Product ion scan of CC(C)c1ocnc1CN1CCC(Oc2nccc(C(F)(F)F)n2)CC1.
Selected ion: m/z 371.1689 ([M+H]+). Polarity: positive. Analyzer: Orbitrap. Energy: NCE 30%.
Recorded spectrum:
Tall: 124.0754 [C7H10NO+]	207.1492 [C12H19N2O+]. Medium: 84.0804 [C5H10N+]. Short: 153.1020 [C8H13N2O+]	371.1701 [C17H22F3N4O2+].
